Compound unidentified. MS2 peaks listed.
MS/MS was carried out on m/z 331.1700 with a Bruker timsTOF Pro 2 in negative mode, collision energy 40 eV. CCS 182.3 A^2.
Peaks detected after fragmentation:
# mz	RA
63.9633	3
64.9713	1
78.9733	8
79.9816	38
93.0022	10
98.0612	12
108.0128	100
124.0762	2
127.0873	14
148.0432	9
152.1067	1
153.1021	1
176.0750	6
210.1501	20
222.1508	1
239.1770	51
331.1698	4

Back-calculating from [M-H]-, 331.1700 + 1.0073 yields a neutral mass of 332.1773 Da.
formula_candidates=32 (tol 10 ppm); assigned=C15H28N2O4S; error=+0.9 ppm; rdbe=3
Product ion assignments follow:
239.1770 C13H23N2O2-, loss of C2H4O2S
210.1501 C12H20NO2-, loss of C3H7NO2S
148.0432 C5H10NO2S-, loss of C10H17NO2
127.0873 C6H11N2O-, loss of C9H16O3S
108.0128 C2H6NO2S-, loss of C13H21NO2
98.0612 C5H8NO-, loss of C10H19NO3S
93.0022 C2H5O2S-, loss of C13H22N2O2
79.9816 H2NO2S-, loss of C15H25NO2
78.9733 HNO2S-, loss of C15H26NO2
Each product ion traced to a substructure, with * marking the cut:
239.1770 *N1CCC(C(=O)NC2CCOC(C)(C)C2)CC1
127.0873 *NC(=O)C1CCN(*)CC1
108.0128 *N(*)S(=O)(=O)CC
93.0022 *S(=O)(=O)CC
Taken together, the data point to CCS(=O)(=O)N1CCC(C(=O)NC2CCOC(C)(C)C2)CC1 (C15H28N2O4S).
